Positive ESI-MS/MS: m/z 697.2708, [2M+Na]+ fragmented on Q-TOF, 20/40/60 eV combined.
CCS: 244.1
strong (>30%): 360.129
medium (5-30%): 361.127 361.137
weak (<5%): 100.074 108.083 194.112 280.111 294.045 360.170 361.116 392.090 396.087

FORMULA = C17H18F3N3O
FRAGMENTS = 360.129 C17H18F3N3NaO+
SMILES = O=C(Nc1cccc2ncccc12)C1CCCN(CC(F)(F)F)C1
NAME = N-(quinolin-5-yl)-1-(2,2,2-trifluoroethyl)piperidine-3-carboxamide
